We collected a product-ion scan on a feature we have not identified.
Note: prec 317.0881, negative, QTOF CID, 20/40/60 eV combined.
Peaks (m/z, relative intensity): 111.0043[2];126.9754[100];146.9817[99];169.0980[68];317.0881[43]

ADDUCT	[M-H]-
FORMULA	C14H17ClF2N2O2
SMILES	C(C)NC(=O)C(C)(C)CNC(=O)c1cc(F)c(Cl)cc1F
NAME	3-[(4-chloro-2,5-difluorophenyl)formamido]-N-ethyl-2,2-dimethylpropanamide
